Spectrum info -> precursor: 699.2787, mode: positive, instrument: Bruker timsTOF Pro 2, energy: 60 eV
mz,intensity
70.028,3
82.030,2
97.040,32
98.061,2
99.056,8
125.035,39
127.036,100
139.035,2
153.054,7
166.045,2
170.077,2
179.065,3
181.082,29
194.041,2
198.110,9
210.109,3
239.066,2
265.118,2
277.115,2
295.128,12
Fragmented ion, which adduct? [2M+H]+
What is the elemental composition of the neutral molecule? C16H17F2N5O2
Connectivity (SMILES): NC(=O)Cn1cc(C(=O)NCC2(c3c(F)cccc3F)CCC2)nn1
What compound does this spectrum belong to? 1-(carbamoylmethyl)-N-{[1-(2,6-difluorophenyl)cyclobutyl]methyl}-1H-1,2,3-triazole-4-carboxamide
